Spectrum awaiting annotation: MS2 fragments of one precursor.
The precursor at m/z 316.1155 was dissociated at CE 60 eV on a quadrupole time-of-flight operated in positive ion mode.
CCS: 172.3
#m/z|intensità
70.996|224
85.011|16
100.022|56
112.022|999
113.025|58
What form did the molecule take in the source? [M+H]+. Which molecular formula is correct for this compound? C13H21N3O2S2. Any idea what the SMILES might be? Cc1ncc(CN2CCN(S(=O)(=O)CC3CC3)CC2)s1.
